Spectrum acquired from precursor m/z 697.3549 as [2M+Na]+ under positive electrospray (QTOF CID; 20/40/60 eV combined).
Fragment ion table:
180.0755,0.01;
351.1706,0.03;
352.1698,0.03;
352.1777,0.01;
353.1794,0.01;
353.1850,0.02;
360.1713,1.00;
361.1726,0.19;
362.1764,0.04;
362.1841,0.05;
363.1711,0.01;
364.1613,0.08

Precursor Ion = C34H54N6NaO4S2+
Formula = C17H27N3O2S
Name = 1-{1-oxaspiro[5.5]undecan-4-yl}-3-[2-(1,3-thiazol-2-yl)propyl]urea
Smiles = CC(CNC(=O)NC1CCOC2(CCCCC2)C1)c1nccs1
